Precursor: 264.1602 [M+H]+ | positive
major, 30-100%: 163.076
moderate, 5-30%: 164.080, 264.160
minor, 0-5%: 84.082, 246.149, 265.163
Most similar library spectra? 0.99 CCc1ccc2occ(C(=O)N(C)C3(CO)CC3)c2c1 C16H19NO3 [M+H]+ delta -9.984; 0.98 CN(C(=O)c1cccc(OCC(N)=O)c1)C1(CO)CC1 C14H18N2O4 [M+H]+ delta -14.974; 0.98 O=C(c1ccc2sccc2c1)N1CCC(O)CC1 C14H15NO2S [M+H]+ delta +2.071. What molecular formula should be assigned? C15H21NO3. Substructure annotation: amide, alcohol, methoxy, benzene ring, pyrrolidine. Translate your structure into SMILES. COc1c(C)cc(C(=O)N2CCCC2CO)cc1C. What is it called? [1-(4-methoxy-3,5-dimethylbenzoyl)pyrrolidin-2-yl]methanol. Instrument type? Bruker timsTOF Pro 2. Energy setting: 20 eV. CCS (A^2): 164.8.
